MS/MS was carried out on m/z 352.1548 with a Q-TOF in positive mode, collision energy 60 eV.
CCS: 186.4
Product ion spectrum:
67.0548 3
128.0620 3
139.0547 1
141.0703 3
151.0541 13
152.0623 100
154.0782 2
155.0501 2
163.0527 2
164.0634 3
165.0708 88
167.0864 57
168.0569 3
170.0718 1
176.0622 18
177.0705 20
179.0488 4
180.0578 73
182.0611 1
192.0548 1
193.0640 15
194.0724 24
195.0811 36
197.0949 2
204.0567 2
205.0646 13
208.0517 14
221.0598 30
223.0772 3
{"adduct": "[M+H]+", "formula": "C21H21NO4", "groups": "amide; methoxy; benzene ring; furan", "smiles": "COc1ccccc1-c1cccc2cc(C(=O)NC3CCOCC3)oc12", "name": "7-(2-methoxyphenyl)-N-(oxan-4-yl)-1-benzofuran-2-carboxamide"}
